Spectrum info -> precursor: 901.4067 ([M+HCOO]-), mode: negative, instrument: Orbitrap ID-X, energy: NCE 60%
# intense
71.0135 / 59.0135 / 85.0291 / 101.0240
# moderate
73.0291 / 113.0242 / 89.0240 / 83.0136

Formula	C42H64O18
Class	Carbohydrates and carbohydrate conjugates
Smiles	C1(OC2CCC3(C)C(CCC4C3CC3C(=C)C(C5=CC(=O)OC5)CCC34O)C2)OC(C)C(OC2OC(COC3OC(CO)C(O)C(O)C3O)C(O)C(O)C2O)C(OC)C1O
